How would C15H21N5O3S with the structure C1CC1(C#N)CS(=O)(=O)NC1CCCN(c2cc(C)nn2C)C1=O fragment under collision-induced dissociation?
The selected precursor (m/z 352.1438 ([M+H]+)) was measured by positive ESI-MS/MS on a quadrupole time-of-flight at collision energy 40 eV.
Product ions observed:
(352.145,11.2) "C15H22N5O3S+"
(260.187,8.6)
(243.160,11.4)
(207.124,15.8) "C10H15N4O+"
(192.113,9.2) "C10H14N3O+"
(191.130,60.0) "C10H15N4+"
(179.130,13.8) "C9H15N4+"
(164.119,100.0) "C9H14N3+"
(150.105,11.6)
(149.109,16.6) "C9H13N2+"
(138.067,9.7) "C6H8N3O+"
(137.096,62.7)
(136.088,23.1) "C7H10N3+"
(124.088,58.7) "C6H10N3+"
(123.092,9.0) "C7H11N2+"
(122.072,14.0) "C6H8N3+"
(113.072,21.7) "C5H9N2O+"
(112.088,17.7) "C5H10N3+"
(96.069,13.5) "C5H8N2+"
(80.050,8.4) "C5H6N+"
Collision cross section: 175.6
